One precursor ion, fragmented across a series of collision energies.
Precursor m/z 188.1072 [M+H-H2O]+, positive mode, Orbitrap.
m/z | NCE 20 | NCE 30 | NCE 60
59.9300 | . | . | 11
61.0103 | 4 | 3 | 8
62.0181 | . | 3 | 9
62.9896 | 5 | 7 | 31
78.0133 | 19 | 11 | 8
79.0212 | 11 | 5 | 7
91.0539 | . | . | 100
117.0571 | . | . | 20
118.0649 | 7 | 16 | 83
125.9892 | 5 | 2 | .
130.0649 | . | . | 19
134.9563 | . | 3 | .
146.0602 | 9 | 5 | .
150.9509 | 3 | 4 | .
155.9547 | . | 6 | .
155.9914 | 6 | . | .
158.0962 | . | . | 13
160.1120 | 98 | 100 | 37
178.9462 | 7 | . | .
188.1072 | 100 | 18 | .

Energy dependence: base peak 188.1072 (C12H14NO+) at low CE -> 91.0539 (C7H7+) at high CE.
fragments: 160.1120 C11H14N+; 158.0962 C11H12N+; 130.0649 C9H8N+; 118.0649 C8H8N+; 117.0571 C8H7N+; 91.0539 C7H7+
formula: C12H15NO2
smiles: c1(CC(=O)O)ccccc1N1CCCC1
